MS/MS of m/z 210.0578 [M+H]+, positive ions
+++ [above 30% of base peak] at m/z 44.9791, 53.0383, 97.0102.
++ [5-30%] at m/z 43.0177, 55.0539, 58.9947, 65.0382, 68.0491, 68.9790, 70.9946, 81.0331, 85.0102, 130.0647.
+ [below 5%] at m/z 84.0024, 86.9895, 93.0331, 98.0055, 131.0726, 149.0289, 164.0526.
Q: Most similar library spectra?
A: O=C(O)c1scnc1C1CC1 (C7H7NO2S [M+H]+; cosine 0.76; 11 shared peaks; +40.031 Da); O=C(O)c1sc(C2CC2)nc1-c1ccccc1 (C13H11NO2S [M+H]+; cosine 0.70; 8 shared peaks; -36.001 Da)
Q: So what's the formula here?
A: C10H11NO2S
Q: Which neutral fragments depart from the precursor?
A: CH2O2 (formic acid (or H2O + CO)) to 164.0526
Q: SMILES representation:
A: O=C(O)c1sc(C2CC2)nc1C1CC1
Q: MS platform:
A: Orbitrap ID-X
Q: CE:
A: 60% (normalized)
